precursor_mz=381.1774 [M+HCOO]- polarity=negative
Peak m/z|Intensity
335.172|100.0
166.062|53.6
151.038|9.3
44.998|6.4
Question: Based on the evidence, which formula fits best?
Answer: C16H24N4O4
Question: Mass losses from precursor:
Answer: CH2O2 (formic acid from the adduct) to 335.172
Question: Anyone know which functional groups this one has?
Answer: amide; methoxy; urea; pyridine
Question: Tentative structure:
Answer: COc1ncc(NC(=O)NC2CC(C)(C)OC2(C)C)cc1C(N)=O
Question: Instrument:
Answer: Orbitrap ID-X
Question: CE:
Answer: NCE 20
